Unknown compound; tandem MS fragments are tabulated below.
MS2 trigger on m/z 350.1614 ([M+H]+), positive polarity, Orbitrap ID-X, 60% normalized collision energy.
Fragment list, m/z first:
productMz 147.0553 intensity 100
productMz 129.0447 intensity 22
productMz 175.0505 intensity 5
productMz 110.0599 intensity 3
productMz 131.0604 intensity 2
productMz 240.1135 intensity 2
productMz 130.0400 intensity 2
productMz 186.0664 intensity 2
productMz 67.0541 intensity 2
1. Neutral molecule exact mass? 349.1539
2. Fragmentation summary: 175.0505 C9H7N2O2+; 147.0553 C8H7N2O+; 129.0447 C8H5N2+
3. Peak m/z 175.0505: C9H7N2O2+
4. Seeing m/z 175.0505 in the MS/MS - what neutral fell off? C10H13N3
5. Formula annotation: C19H19N5O2
6. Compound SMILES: Cc1ccc(OC2CCCN(C(=O)c3cnc4ccccc4n3)C2)nn1
